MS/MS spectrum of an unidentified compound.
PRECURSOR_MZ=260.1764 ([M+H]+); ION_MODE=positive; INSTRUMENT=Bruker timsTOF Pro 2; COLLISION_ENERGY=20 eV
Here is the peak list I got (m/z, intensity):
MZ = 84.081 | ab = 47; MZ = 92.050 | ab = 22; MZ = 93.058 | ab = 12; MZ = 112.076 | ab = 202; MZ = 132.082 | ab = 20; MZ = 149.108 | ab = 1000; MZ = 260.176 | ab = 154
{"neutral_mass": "259.1685", "precursor_ion": "C15H22N3O+", "fragments": "149.108 C9H13N2+, 112.076 C6H10NO+, 84.081 C5H10N+", "formula": "C15H21N3O", "rdbe": "7", "groups": "amide; secondary amine; pyridine", "smiles": "CNC1CC(C(=O)N(Cc2ccccn2)C2CC2)C1"}
